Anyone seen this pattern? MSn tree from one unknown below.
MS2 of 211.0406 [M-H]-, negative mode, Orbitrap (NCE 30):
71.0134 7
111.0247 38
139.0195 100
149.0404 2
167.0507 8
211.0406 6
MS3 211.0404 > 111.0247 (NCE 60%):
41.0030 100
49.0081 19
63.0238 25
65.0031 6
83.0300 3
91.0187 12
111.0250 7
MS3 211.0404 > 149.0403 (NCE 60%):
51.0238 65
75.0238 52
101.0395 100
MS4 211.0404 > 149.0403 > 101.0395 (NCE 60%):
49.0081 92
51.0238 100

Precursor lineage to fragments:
C10H8FO4- -(C4H4O3)-> C6H4FO-
C10H8FO4- -(CH2O3)-> C9H6FO- -(CHFO)-> C8H5-
Formula: C10H9FO4
Smiles: O=C(O)C1CC(O)c2cc(F)ccc2O1
